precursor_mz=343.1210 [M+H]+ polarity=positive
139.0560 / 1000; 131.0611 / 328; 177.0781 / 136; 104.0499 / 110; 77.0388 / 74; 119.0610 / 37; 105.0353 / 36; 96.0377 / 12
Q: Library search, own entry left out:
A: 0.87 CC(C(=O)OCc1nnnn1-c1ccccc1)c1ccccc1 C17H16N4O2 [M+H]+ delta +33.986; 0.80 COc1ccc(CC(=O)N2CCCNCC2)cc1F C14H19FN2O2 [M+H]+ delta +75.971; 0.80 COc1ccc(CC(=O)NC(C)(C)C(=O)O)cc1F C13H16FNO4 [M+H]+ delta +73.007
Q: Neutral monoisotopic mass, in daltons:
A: 342.1128
Q: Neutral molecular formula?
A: C17H15FN4O3
Q: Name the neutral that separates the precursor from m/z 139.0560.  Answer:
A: C9H8N4O2
Q: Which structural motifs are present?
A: ester, methoxy, benzene ring, aryl fluoride
Q: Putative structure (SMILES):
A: COc1ccc(CC(=O)OCc2nnnn2-c2ccccc2)cc1F
Q: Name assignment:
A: (1-phenyl-1H-1,2,3,4-tetrazol-5-yl)methyl 2-(3-fluoro-4-methoxyphenyl)acetate
Q: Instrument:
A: Bruker timsTOF Pro 2
Q: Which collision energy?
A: 40 eV
Q: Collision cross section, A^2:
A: 174.1
